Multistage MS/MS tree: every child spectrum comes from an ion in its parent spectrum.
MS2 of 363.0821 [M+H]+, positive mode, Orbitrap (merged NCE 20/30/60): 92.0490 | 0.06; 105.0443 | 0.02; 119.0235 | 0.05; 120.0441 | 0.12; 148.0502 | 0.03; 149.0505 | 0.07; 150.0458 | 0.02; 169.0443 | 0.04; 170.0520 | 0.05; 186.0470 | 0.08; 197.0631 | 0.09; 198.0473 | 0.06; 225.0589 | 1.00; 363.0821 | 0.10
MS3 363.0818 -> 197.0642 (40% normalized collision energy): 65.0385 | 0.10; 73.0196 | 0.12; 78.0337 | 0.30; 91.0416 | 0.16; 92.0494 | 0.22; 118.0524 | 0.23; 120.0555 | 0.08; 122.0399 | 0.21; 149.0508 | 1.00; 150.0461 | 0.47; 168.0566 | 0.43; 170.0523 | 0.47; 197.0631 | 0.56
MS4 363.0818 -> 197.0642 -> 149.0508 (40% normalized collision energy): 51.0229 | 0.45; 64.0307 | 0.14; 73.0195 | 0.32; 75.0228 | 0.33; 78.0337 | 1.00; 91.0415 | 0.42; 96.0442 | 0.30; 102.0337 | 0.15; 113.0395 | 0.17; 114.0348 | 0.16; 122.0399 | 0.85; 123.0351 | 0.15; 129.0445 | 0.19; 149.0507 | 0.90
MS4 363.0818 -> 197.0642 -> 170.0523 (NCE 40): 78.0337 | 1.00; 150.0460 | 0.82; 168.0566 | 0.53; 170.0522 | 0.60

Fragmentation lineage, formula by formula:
C17H14ClF2N4O+ -(C9H7ClO)-> C8H7F2N4+ -(FHN2)-> C8H6FN2+
C17H14ClF2N4O+ -(C9H7ClO)-> C8H7F2N4+ -(CHN)-> C7H6F2N3+
formula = C17H13ClF2N4O
smiles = O=C(c1ccc2nnc(C(F)F)n2c1)N1CCC1c1ccc(Cl)cc1
